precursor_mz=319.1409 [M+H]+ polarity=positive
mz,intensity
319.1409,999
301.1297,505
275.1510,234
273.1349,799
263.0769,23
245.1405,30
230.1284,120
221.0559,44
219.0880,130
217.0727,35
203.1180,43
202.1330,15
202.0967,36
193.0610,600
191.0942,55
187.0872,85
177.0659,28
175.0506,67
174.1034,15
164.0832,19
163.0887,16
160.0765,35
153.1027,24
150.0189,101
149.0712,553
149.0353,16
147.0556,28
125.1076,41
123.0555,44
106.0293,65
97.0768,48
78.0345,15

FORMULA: C15H18N4O4
SMILES: CC(NC(=O)c1ccnc(C(=O)O)c1)c1nc(C(C)(C)C)no1
NAME: 4-{[1-(3-tert-butyl-1,2,4-oxadiazol-5-yl)ethyl]carbamoyl}pyridine-2-carboxylic acid
INSTRUMENT: Bruker timsTOF Pro 2
COLLISION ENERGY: 20 eV
CCS: 187.1
